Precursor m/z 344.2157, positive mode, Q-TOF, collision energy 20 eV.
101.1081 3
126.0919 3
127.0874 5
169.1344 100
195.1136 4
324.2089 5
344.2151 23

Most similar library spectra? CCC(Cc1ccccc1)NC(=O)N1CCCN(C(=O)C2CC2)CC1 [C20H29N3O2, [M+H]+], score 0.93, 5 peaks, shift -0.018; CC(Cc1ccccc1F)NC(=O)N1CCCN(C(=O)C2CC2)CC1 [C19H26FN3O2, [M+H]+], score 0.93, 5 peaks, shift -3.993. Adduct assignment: [M+H]+. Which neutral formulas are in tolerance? C17H27F2N3O2 (+3.8 ppm), C16H29N3O5 (-6.7 ppm), C12H25F4N7 (-6.8 ppm); 24 CHNOPSFCl formulas within 10 ppm. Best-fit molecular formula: C17H27F2N3O2. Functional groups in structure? amide; urea. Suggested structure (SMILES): O=C(NCC1CCC(F)(F)CC1)N1CCCN(C(=O)C2CC2)CC1.
